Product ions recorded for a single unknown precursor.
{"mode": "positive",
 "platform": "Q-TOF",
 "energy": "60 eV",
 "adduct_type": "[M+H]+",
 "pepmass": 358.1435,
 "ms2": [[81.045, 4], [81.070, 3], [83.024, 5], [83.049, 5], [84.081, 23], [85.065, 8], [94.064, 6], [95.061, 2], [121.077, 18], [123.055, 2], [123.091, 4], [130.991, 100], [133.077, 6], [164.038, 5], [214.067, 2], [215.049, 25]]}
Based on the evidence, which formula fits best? C15H23N3O5S
Output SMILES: O=C(O)CC1CCCCN1S(=O)(=O)c1cnn(C2CCOCC2)c1
